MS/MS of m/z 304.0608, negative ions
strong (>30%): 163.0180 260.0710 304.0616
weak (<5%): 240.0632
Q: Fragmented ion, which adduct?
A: [M-H]-
Q: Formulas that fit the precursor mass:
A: C13H11F4NO3 (+1.9 ppm), C13H20ClNOS2 (+1.9 ppm), C12H16ClNO6 (+4.8 ppm), C10H12FN3O7 (+7.0 ppm); 60 CHNOPSFCl formulas within 10 ppm
Q: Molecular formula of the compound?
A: C13H11F4NO3
Q: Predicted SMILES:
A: O=C(O)C1CCN(C(=O)c2ccc(F)cc2C(F)(F)F)C1
Q: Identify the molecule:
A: 1-[4-fluoro-2-(trifluoromethyl)benzoyl]pyrrolidine-3-carboxylic acid
Q: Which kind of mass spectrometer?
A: Bruker timsTOF Pro 2
Q: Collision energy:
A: 20 eV
Q: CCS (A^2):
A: 161.5
